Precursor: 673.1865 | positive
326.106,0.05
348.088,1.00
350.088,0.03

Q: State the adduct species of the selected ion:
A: [2M+Na]+
Q: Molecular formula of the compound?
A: C15H19NO5S
Q: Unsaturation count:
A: 7
Q: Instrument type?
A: Bruker timsTOF Pro 2
Q: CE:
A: 20 eV
Q: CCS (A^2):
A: 239.1
